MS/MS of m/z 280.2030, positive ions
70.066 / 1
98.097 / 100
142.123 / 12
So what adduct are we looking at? [M+H]+. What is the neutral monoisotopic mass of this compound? 279.1947. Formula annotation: C15H25N3O2. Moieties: alcohol; tertiary amine; piperidine. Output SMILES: OCCC1CCCCN1Cc1nc(C2CCCC2)no1. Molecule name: 2-{1-[(3-cyclopentyl-1,2,4-oxadiazol-5-yl)methyl]piperidin-2-yl}ethan-1-ol. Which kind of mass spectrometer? Bruker timsTOF Pro 2. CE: 40 eV. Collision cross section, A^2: 171.0.
